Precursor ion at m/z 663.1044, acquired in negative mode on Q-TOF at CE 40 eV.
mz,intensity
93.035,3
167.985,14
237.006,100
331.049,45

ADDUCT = [2M-H]-
FORMULA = C12H11F3N4O2S
SMILES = O=C(NCCOc1ccccc1)Nc1nnc(C(F)(F)F)s1
